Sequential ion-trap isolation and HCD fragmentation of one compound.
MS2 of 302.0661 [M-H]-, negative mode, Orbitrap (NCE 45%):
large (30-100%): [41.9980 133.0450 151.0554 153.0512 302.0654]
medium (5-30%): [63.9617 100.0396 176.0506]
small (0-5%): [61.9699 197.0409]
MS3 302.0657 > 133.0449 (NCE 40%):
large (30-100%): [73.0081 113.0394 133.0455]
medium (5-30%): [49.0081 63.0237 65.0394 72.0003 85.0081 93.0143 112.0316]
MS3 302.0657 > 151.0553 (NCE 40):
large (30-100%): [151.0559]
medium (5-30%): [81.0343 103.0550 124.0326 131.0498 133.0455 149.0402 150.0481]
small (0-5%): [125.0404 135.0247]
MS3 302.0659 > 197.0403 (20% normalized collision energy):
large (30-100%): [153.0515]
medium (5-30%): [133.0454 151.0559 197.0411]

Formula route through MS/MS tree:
C13H14F2NO3S- -(C4H8FNO3S)-> C9H6F-
What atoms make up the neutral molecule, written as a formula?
C13H15F2NO3S
Proposed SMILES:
CCCS(=O)(=O)NC(=O)c1cc(C2CC2)c(F)cc1F
